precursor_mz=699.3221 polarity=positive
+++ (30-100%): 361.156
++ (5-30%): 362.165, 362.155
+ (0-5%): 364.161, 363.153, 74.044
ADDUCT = [2M+Na]+
FORMULA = C17H26N2O3S
PRECURSOR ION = C34H52N4NaO6S2+
FRAGMENTS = 361.156 C17H26N2NaO3S+
INSTRUMENT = Bruker timsTOF Pro 2
COLLISION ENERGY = 60 eV
CCS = 255.9
